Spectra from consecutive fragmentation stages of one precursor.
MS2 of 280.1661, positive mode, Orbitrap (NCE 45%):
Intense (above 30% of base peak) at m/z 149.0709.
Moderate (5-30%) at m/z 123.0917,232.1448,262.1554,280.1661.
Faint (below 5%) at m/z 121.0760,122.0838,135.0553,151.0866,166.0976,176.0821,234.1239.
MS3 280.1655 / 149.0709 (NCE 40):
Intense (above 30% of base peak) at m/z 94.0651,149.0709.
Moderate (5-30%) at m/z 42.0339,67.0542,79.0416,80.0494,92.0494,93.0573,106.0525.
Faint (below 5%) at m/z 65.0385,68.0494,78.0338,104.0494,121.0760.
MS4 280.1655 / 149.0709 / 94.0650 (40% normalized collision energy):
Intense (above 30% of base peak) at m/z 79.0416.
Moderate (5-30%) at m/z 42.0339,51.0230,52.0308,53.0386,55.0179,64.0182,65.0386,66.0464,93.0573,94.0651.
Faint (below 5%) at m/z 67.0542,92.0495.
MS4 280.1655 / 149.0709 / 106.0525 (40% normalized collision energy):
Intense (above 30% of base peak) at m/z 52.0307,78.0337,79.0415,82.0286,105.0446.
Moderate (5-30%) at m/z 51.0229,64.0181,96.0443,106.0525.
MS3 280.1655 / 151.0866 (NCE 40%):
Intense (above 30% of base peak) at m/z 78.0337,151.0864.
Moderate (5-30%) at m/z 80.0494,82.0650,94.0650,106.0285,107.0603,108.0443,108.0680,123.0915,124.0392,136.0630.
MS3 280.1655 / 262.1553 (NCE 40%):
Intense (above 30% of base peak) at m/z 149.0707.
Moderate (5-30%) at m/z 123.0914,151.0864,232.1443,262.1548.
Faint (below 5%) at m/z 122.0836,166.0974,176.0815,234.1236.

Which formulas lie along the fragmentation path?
C14H22N3O3+, minus C6H13NO2 gives C8H9N2O+, minus C2HNO gives C6H8N+
C14H22N3O3+, minus C6H13NO2 gives C8H9N2O+, minus C2H3O gives C6H6N2+
C14H22N3O3+, minus C6H11NO2 gives C8H11N2O+
C14H22N3O3+, minus H2O gives C14H20N3O2+
Adduct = [M+H]+
Formula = C14H21N3O3
Smiles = c1cc(N(C)C)ncc1C(=O)NCC1(O)CCOCC1
